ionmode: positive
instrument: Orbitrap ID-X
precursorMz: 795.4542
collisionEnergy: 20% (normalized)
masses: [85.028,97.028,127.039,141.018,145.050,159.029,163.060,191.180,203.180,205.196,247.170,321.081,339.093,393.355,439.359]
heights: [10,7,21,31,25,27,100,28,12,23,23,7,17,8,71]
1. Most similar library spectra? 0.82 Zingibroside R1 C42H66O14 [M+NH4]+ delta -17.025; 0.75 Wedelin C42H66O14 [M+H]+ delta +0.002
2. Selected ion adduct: [M+H]+
3. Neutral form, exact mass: 794.4453
4. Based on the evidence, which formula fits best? C42H66O14
5. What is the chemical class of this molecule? Lipids and lipid-like molecules > Prenol lipids > Terpene glycosides
6. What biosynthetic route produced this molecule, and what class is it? Terpenoids / Triterpenoids / Oleanane triterpenoids
7. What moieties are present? carboxylic acid, alcohol, glycoside
8. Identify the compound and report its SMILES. CC1(C)CCC2(C(=O)O)CCC3(C)C(=CCC4C5(C)CCC(OC6OC(C(=O)O)C(O)C(OC7OC(CO)C(O)C(O)C7O)C6O)C(C)(C)C5CCC43C)C2C1
9. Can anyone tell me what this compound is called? Calenduloside G
10. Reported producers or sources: Aralia elata, Aralia armata
